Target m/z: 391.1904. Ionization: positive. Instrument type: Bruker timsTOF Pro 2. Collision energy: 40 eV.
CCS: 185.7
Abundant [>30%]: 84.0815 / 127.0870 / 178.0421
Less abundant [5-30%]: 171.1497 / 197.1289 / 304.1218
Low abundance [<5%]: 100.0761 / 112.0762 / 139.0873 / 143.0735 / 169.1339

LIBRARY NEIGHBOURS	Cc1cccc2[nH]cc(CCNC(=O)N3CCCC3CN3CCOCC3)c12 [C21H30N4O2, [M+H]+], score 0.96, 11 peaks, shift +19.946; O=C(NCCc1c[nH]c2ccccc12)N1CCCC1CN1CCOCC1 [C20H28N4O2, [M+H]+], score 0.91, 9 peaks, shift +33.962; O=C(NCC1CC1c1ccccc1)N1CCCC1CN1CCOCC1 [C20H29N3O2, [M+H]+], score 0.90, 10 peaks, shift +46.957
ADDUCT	[M+H]+
CANDIDATE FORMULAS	C25H26O4 (0.0 ppm), C20H27ClN4O2 (+2.2 ppm), C15H24F6N4O (-5.9 ppm), C12H24FN10O2P (+6.6 ppm); 100 CHNOPSFCl formulas within 10 ppm
FORMULA	C20H27ClN4O2
GROUPS	tertiary amine; urea; benzene ring; indole; morpholine; pyrrolidine; aryl chloride
SMILES	O=C(NCCc1c[nH]c2cc(Cl)ccc12)N1CCCC1CN1CCOCC1
